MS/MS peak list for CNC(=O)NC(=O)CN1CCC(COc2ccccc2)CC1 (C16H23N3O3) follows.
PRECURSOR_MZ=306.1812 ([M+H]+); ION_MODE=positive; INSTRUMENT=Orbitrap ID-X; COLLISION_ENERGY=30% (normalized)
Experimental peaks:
- Tall (over 30%): 204.1384 [C13H18NO+] / 275.1393 [C15H19N2O3+]
- Medium (5 to 30%): 110.0964 [C7H12N+] / 181.0973 [C9H13N2O2+] / 249.1600 [C14H21N2O2+]
- Short (up to 5%): 155.1178 [C8H15N2O+]
